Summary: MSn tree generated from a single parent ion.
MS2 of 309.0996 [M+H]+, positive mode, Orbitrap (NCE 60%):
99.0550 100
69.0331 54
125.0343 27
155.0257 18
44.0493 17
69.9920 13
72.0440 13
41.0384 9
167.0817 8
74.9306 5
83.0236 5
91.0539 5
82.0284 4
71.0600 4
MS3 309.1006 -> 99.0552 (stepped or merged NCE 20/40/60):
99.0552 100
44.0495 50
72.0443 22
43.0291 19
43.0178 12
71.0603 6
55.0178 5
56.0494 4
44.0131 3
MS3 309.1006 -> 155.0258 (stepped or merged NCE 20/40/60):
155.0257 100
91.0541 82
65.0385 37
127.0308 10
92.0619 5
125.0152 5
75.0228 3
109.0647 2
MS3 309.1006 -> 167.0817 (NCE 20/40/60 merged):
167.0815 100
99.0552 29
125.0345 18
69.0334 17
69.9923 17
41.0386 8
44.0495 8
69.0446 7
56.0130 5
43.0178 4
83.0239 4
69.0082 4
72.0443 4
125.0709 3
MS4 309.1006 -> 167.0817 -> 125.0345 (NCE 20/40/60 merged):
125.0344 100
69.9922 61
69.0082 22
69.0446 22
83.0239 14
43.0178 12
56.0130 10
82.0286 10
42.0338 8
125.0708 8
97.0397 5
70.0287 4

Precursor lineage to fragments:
C15H18ClN2O3+ -(C11H11ClO2)-> C4H7N2O+
C15H18ClN2O3+ -(C7H10N2O2)-> C8H8ClO+
C15H18ClN2O3+ -(C7H7ClO)-> C8H11N2O2+ -(C3H6)-> C5H5N2O2+
Elemental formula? C15H17ClN2O3. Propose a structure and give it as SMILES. Cc1cc(NC(=O)CCCOc2ccc(Cl)cc2C)no1. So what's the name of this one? 4-(4-chloro-2-methylphenoxy)-N-(5-methyl-1,2-oxazol-3-yl)butanamide.
